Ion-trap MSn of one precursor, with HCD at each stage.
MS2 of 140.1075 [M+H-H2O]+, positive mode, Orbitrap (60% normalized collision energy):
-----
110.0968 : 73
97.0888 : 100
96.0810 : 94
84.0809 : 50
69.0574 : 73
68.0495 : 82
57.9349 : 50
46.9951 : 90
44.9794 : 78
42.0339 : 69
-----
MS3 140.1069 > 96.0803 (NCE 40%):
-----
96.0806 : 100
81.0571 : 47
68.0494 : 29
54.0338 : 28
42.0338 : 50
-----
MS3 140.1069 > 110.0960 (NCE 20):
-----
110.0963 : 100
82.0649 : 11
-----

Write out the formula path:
C8H14NO+ -(C2H4O)-> C6H10N+
C8H14NO+ -(CH2O)-> C7H12N+
Formula: C8H15NO2
Smiles: CN1CCCC1CCC(=O)O
